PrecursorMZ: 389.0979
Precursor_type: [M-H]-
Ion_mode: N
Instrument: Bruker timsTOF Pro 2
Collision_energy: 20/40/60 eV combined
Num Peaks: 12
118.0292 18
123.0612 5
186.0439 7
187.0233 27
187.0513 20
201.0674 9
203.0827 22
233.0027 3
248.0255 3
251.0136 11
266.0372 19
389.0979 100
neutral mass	390.1050
fragments	233.0027 C10H5N2O3S-; 203.0827 C11H11N2O2-; 201.0674 C11H9N2O2-; 187.0513 C10H7N2O2-; 187.0233 C8H8FO2S-; 186.0439 C10H6N2O2-; 123.0612 C8H8F-
formula	C19H19FN2O4S
groups	sulfone; methoxy; benzene ring; aryl fluoride
smiles	COc1ccc(-c2noc(C(C)S(=O)(=O)Cc3ccc(F)cc3C)n2)cc1
